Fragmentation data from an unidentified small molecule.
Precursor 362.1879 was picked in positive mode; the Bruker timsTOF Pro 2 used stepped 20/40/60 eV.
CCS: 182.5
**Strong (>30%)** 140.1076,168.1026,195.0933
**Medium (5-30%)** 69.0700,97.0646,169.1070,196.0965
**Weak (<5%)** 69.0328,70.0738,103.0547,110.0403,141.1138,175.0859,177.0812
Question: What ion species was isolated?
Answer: [M+H]+
Question: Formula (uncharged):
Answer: C19H24FN3O3
Question: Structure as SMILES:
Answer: CC(NC(=O)C1CCCC1)C(=O)Nc1ccc(F)c(N2CCCC2=O)c1
